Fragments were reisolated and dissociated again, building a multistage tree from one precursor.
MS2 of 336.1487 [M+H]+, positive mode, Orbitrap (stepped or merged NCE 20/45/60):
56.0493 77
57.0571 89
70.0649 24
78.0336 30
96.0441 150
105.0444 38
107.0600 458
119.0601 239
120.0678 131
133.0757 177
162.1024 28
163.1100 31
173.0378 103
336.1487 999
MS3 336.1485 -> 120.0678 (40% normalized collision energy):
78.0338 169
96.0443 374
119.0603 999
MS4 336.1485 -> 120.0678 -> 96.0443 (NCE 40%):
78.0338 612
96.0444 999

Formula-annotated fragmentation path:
C15H22N5O2S+ -(C8H14N3O2S)-> C7H8N2+
FORMULA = C15H21N5O2S
SMILES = Cc1nn(C)c(C)c1S(=O)(=O)N(C)C1CN(c2ccccn2)C1
